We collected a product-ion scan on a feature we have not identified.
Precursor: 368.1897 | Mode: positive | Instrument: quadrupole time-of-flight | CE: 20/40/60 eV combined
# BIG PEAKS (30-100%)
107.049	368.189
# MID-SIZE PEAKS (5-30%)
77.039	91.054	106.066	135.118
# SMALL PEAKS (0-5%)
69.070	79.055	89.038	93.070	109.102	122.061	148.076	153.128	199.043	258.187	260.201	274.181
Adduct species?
[M+H]+
Chemical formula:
C19H29NO4S
Structure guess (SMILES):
CC(CC(=O)NCc1ccc(S(=O)(=O)CCO)cc1)C1CCCCC1
